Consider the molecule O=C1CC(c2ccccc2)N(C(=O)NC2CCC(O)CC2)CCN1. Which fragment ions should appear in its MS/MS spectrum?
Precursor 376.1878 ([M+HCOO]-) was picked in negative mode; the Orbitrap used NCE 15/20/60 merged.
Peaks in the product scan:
- 41.998|0.022 CNO-
- 44.998|1.000
- 189.103|0.100 C11H13N2O-
- 330.182|0.188 C18H24N3O3-
